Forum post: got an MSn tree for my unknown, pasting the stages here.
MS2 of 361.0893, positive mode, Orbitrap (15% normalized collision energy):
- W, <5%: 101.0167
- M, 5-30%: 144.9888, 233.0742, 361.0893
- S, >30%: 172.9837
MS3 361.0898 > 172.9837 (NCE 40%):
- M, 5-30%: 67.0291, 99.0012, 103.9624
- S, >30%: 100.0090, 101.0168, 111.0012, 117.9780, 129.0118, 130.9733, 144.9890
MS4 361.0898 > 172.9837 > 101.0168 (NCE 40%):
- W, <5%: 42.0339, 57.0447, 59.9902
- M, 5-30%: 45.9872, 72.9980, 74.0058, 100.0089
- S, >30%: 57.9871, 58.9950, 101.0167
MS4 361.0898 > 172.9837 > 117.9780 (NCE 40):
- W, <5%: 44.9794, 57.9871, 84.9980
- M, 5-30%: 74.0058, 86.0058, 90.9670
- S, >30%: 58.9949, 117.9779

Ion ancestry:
C15H17N6OS2+ -(C10H12N4)-> C5H5N2OS2+ -(C2OS)-> C3H5N2S+
C15H17N6OS2+ -(C10H12N4)-> C5H5N2OS2+ -(C2HNO)-> C3H4NS2+
- Ionization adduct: [M+H]+
- Neutral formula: C15H16N6OS2
- 2D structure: c1csc(NC(=O)CSc2nnnn2-c2c(C)cc(C)cc2C)n1
- What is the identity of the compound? 2-[(1-Mesityl-1H-tetraazol-5-yl)sulfanyl]-N-(1,3-thiazol-2-yl)acetamide
